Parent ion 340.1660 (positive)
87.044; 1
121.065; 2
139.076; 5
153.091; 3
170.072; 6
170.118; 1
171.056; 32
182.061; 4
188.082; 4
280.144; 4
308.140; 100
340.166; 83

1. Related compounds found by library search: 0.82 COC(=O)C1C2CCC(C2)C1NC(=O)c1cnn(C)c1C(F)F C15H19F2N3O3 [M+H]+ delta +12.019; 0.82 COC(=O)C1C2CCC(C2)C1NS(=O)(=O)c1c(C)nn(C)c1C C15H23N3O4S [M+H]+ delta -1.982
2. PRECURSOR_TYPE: [M+H]+
3. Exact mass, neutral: 339.1583
4. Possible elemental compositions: C10H23FN7O3P (+0.9 ppm), C19H21N3O3 (+1.3 ppm), C11H22F5N3O3 (+1.7 ppm), C15H25F3NO2P (+3.6 ppm), C10H26N7O2PS (-5.6 ppm); 45 CHNOPSFCl formulas within 10 ppm
5. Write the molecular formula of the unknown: C19H21N3O3
6. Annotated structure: COC(=O)C1CC2CC1CC2NC(=O)c1cc(-c2ccccc2)[nH]n1
7. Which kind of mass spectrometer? Bruker timsTOF Pro 2
8. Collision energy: 20 eV
9. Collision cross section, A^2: 181.9
